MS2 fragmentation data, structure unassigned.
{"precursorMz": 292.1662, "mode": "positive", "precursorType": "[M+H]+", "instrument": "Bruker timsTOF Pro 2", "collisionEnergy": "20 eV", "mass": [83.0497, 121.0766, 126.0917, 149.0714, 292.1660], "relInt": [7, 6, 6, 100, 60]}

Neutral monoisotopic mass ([M+H]+): 292.1662 - 1.0073 = 291.1589 Da
10 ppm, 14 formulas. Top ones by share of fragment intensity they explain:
C8H21N9OS -0.2 ppm, 16%
C12H22FN3O4 -1.8 ppm, 11%
C15H21N3O3 +2.2 ppm, 100%
C9H22N7O2P +5.7 ppm, 16%
C8H18FN9O2 +7.5 ppm, 16%
C15H21N3O3 was retained as the molecular formula: +2.2 ppm, RDBE 7, best fragment agreement.
Peak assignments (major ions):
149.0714 C8H9N2O+, loss of C7H13NO2
126.0917 C7H12NO+, loss of C8H10N2O2
121.0766 C7H9N2+, loss of C8H13NO3
83.0497 C5H7O+, loss of C10H15N3O2
Verdict: Cn1ncc(C(=O)N2CCOC3(CCOC3)C2)c1C1CC1 (formula C15H21N3O3).
